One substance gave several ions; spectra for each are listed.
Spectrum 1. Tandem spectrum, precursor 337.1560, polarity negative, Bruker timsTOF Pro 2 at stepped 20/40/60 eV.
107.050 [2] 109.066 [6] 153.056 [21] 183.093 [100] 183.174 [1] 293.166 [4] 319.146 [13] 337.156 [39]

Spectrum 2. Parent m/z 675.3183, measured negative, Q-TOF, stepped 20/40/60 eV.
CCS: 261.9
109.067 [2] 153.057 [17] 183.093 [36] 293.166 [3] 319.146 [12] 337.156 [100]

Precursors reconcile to 338.1633 from 337.1560 as [M-H]-, 338.1628 from 675.3183 as [2M-H]-.
{"formula": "C20H22N2O3", "fragments": "from the [2M-H]- precursor, 337.156 C20H21N2O3-, 319.146 C20H19N2O2-, 183.093 C12H11N2-, 153.057 C8H9O3-", "smiles": "Cc1ccc(-c2ccncc2)cc1NC(=O)CC1(C(=O)O)CCCC1", "name": "1-({[2-methyl-5-(pyridin-4-yl)phenyl]carbamoyl}methyl)cyclopentane-1-carboxylic acid"}
